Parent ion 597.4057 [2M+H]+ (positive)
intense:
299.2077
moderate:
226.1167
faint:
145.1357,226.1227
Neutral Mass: 298.2005
Formula: C14H26N4O3
Fragments: 299.2077 C14H27N4O3+; 226.1167 C10H16N3O3+
Smiles: CCC(C)NC(=O)C(C)NC(=O)NCCNC(=O)C1CC1
Name: N-(butan-2-yl)-2-({[2-(cyclopropylformamido)ethyl]carbamoyl}amino)propanamide
Instrument: Bruker timsTOF Pro 2
Collision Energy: 20 eV
